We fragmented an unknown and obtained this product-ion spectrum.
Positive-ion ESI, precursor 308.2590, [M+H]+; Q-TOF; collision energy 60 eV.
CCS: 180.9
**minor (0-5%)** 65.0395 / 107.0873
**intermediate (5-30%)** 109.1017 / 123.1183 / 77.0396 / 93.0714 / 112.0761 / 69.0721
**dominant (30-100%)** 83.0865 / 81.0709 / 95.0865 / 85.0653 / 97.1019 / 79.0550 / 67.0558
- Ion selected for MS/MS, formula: C19H34NO2+
- What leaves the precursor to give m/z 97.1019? C12H21NO2
- what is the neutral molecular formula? C19H33NO2
- What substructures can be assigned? amide
- Predicted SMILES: N(CC1(C2CCCCC2)CCCCC1)C(=O)C1CCOCC1
